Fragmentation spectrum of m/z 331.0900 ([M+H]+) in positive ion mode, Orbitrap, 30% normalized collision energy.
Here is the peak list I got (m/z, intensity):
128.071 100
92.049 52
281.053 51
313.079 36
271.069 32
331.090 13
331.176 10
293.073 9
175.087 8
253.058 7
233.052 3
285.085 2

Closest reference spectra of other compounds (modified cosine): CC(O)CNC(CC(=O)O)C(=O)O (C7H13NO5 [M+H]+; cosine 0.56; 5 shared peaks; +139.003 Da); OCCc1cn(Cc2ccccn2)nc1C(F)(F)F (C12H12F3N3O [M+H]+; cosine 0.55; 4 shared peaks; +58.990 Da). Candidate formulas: C14H13F3N2O4 (-0.1 ppm), C20H14N2OS (+0.1 ppm), C14H19ClF4S (-1.5 ppm), C10H17F6O3P (+2.3 ppm), C9H14ClF3N6O2 (+2.5 ppm); 43 CHNOPSFCl formulas within 5 ppm. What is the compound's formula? C14H13F3N2O4.
